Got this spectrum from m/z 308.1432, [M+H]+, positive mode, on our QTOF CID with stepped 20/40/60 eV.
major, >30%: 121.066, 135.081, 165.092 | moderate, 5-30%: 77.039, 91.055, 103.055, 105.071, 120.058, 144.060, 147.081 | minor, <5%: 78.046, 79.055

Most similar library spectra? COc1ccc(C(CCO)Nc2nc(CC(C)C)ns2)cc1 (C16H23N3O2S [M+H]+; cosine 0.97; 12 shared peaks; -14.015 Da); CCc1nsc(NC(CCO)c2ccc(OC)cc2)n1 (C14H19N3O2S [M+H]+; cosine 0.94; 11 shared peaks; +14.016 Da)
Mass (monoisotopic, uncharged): 307.1354
Formulas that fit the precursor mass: C15H21N3O2S (+1.5 ppm), C12H22FN3O3S (-2.2 ppm), C10H16F3N7O (-3.0 ppm), C14H26ClNO2S (-4.4 ppm); 31 CHNOPSFCl formulas within 10 ppm
Anyone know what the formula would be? C15H21N3O2S
Detected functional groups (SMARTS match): alcohol; methoxy; benzene ring
Canonical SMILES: COc1ccc(C(CCO)Nc2nc(C(C)C)ns2)cc1
